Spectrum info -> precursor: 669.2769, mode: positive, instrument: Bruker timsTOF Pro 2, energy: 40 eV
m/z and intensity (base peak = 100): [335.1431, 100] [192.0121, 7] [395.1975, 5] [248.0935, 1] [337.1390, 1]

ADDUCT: [2M+H]+
FORMULA: C17H22N2O3S
GROUPS: amide, alcohol, pyrrolidine, furan, thiazole
SMILES: CCCC1(CO)CCN(C(=O)c2coc(-c3csc(C)n3)c2)C1
